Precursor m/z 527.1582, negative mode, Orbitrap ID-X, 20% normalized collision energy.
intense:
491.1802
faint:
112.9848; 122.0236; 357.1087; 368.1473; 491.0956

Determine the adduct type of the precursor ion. [M+Cl]-. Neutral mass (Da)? 492.1897. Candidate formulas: C27H28N2O7 (-1.7 ppm), C39H24 (+2.0 ppm), C17H29ClF4N6O4 (+2.7 ppm), C23H30ClFN6OS (+2.8 ppm); 165 CHNOPSFCl formulas within 5 ppm. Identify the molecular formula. C27H28N2O7. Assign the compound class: Pyridines and derivatives / Hydropyridines. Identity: cilnidipine. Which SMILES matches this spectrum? c1ccccc1C=CCOC(=O)C1=C(C)NC(C)=C(C(=O)OCCOC)C1c1cccc([N+](=O)[O-])c1.
